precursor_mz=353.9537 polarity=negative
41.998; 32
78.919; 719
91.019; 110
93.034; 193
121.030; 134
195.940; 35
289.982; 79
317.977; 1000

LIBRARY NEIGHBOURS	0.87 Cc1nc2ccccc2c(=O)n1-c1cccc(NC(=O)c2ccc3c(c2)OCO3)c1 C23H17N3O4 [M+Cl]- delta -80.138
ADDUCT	[M+Cl]-
FORMULA	C14H10BrNO3
FRAGMENTS	317.977 C14H9BrNO3-, 121.030 C7H5O2-, 93.034 C6H5O-, 91.019 C6H3O-, 78.919 Br-
SMILES	O=C(Nc1cccc(Br)c1)c1ccc2c(c1)OCO2
INSTRUMENT	Orbitrap ID-X, MSn scans merged into one pseudo-MS2
COLLISION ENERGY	NCE 15/20/40/60 merged
